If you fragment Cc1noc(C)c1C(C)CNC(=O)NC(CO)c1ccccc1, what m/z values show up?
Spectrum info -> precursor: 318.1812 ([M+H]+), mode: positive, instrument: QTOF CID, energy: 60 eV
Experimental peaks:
{"peaks": [[77.0392, 32, "C6H5+"], [79.0548, 6, "C6H7+"], [80.0502, 4, "C5H6N+"], [81.0577, 4, "C5H7N+"], [91.0547, 7, "C7H7+"], [94.0662, 3, "C6H8N+"], [96.0811, 9, "C6H10N+"], [103.0549, 100, "C8H7+"], [107.0611, 3, "C6H7N2+"], [120.0813, 5, "C8H10N+"], [121.0655, 4, "C8H9O+"]]}
